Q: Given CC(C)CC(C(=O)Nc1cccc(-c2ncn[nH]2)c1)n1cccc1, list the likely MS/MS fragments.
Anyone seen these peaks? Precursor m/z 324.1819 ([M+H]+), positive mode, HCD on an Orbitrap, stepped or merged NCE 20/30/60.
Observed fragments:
mz  Height
41.0384  2
43.0540  3
68.0491  4
69.0695  2
80.0490  87
94.0647  41
105.0331  4
136.1117  100
161.0818  6
176.1068  3
324.1819  63
